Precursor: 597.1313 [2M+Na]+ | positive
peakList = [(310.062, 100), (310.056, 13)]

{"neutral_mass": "287.0724", "formula": "C13H15ClFNO3", "instrument": "Bruker timsTOF Pro 2", "collision_energy": "20 eV", "ccs": "232.6"}
